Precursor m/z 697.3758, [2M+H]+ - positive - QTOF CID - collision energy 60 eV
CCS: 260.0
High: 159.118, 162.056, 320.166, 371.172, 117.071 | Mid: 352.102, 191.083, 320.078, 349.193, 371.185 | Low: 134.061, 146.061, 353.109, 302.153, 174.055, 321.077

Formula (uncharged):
C22H24N2O2
Please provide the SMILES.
CC1(CNC(=O)C2CNC(=O)c3ccccc32)CCCc2ccccc21
